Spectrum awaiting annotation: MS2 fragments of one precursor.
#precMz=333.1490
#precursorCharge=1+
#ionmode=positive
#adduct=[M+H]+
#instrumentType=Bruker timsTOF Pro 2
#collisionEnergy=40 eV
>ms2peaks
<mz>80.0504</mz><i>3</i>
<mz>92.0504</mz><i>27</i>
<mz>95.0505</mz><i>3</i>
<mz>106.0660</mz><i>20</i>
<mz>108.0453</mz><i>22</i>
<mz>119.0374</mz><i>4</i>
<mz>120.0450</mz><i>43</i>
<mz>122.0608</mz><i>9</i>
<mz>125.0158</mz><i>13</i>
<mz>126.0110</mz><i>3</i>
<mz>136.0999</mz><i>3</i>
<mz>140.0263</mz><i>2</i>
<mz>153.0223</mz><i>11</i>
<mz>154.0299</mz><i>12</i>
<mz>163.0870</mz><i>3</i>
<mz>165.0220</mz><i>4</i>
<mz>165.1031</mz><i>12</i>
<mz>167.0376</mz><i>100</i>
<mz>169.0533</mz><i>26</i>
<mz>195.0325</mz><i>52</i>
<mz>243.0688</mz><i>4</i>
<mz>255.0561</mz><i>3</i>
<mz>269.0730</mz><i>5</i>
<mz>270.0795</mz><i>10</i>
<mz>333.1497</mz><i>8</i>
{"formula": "C17H21ClN4O", "smiles": "CN(C)Cc1ccc(C(=O)Nc2cccc(Cl)c2N(C)C)cn1"}
